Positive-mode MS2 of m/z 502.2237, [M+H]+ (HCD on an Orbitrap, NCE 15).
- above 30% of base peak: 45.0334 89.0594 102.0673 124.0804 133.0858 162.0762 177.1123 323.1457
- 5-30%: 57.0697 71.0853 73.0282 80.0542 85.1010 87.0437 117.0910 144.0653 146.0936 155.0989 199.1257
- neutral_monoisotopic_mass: 501.2170
- Elemental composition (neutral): C18H35N3O13
- Class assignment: Carbohydrates and carbohydrate conjugates
- Title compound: D-Glucosaminide
- Propose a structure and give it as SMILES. NC1C(OC2C(CO)OC(OC3C(CO)OC(O)C(N)C3O)C(N)C2O)OC(CO)C(O)C1O
- Biological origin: Mycosphaerella pinodes
